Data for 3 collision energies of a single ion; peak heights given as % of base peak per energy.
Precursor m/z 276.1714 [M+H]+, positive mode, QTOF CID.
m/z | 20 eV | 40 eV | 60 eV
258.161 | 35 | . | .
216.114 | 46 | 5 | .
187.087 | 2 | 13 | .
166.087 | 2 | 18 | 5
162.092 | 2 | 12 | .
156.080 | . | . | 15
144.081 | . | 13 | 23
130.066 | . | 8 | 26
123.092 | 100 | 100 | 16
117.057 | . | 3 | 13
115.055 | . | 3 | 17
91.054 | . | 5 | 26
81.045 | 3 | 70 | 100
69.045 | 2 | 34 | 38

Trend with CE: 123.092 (C7H11N2+) dominant early, 81.045 (C4H5N2+) dominant late.
FORMULA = C15H21N3O2
SMILES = CC(CCn1cccn1)Nc1cc(CO)cc(CO)c1
NAME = [3-(hydroxymethyl)-5-{[4-(1H-pyrazol-1-yl)butan-2-yl]amino}phenyl]methanol
